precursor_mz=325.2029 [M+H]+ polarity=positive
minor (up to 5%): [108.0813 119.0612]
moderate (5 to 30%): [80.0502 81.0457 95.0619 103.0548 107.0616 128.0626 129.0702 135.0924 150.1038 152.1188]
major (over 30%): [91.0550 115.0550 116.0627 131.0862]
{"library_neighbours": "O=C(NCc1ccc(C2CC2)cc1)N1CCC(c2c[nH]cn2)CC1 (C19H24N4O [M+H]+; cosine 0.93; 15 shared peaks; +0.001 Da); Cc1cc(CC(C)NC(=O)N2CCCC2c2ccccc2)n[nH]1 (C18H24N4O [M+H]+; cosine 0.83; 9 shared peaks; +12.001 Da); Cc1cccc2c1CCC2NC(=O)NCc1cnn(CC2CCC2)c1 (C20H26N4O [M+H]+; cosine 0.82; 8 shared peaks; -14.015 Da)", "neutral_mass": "324.1950", "formula": "C19H24N4O", "fragments": "131.0862 C10H11+; 116.0627 C9H8+; 91.0550 C7H7+", "diagnostic_ions": "91.0550 = benzyl/tropylium", "smiles": "O=C(NCc1ccc(C2CC2)cc1)N1CCC(c2ccn[nH]2)CC1", "instrument": "Bruker timsTOF Pro 2", "collision_energy": "60 eV", "ccs": "171.7"}
